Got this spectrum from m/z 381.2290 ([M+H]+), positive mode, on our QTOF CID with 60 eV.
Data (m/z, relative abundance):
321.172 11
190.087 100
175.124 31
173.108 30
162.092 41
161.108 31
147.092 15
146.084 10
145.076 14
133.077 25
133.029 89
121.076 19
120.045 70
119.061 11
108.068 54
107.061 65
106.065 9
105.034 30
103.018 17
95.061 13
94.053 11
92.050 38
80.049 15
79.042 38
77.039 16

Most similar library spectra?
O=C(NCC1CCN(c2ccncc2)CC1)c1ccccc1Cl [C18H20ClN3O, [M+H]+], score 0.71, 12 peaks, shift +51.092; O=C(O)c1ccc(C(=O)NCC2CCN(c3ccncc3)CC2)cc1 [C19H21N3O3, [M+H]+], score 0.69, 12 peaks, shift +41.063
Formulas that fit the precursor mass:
C22H28N4O2 (+1.3 ppm), C17H28F4N4O (+4.7 ppm), C19H34F2O3S (+5.4 ppm), C16H33ClN4O4 (+7.1 ppm); 43 CHNOPSFCl formulas within 10 ppm
Best-fit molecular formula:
C22H28N4O2
What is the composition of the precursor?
C22H29N4O2+
Label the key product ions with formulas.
190.087 C11H12NO2+, 133.029 C8H5O2+, 120.045 C7H6NO+
Determine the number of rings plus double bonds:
11
Detected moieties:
amide; benzene ring; pyridine; piperidine
Propose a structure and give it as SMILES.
CCCNC(=O)c1cccc(C(=O)NCC2CCN(c3ccncc3)CC2)c1
